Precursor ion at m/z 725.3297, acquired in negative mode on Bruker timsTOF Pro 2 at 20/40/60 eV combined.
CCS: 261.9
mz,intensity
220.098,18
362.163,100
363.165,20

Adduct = [2M-H]-
Neutral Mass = 363.1682
Formula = C19H25NO6
Smiles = O=C(O)CC1(NC(=O)c2ccc(OCC3CCCO3)cc2)CCOCC1
